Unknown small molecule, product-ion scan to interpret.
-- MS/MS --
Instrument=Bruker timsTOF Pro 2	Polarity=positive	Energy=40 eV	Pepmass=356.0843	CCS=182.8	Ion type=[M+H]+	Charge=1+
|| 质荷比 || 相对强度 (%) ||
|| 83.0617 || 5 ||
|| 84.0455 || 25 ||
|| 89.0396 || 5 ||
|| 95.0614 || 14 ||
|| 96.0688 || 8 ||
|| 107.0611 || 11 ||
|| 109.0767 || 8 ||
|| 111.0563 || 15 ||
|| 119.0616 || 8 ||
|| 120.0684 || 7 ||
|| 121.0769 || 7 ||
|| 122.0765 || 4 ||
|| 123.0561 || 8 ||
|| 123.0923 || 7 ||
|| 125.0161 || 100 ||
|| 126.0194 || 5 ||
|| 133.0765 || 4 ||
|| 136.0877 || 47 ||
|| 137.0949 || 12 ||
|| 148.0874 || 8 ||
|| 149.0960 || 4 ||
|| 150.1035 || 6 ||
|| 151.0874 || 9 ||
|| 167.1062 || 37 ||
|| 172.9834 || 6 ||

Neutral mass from [M+H]+: 356.0843 - 1.0073 = 355.0770 Da.
116 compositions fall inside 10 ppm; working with C15H18ClN3O3S (+3.6 ppm; RDBE 8).
Fragment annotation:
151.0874 C8H11N2O+, loss of C7H8ClNO2S
136.0877 C7H10N3+, loss of C8H9ClO3S
123.0561 C6H7N2O+, loss of C9H12ClNO2S
111.0563 C5H7N2O+, loss of C10H12ClNO2S
107.0611 C6H7N2+, loss of C9H12ClNO3S
95.0614 C5H7N2+, loss of C10H12ClNO3S
84.0455 C4H6NO+, loss of C11H13ClN2O2S
Substructure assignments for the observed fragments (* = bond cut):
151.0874 *C1CCOC1c1cnn(C)c1
123.0561 *COC(*)c1cnn(C)c1
111.0563 *OC(*)c1cnn(C)c1
95.0614 *C(*)c1cnn(C)c1
The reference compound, Cc1c(Cl)cccc1S(=O)(=O)NC1CCOC1c1cnn(C)c1, has the formula C15H18ClN3O3S.
